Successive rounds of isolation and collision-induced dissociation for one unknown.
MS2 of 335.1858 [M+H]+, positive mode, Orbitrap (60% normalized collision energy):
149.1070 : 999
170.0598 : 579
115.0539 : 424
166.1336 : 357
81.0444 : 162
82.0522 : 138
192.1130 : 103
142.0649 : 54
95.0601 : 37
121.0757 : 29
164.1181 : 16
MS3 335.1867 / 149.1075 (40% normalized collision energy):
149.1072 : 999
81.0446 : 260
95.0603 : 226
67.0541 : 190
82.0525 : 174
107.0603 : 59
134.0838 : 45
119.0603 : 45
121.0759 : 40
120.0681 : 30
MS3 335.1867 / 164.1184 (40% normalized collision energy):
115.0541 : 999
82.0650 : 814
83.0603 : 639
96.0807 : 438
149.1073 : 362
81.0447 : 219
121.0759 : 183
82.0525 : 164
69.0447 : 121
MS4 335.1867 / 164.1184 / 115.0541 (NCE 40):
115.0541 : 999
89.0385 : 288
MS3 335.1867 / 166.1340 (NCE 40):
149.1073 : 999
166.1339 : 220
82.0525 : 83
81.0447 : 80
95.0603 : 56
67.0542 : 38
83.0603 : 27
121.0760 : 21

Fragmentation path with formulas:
C20H23N4O+, minus C11H10N2O gives C9H13N2+
C20H23N4O+, minus C11H9NO gives C9H14N3+, minus H7N3 gives C9H7+
C20H23N4O+, minus C11H7NO gives C9H16N3+
Formula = C20H22N4O
Smiles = O=C(c1ccc(-c2ccccc2)[nH]1)N1CCC(Cc2ncc[nH]2)CC1
Name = 4-[(1H-imidazol-2-yl)methyl]-1-(5-phenyl-1H-pyrrole-2-carbonyl)piperidine
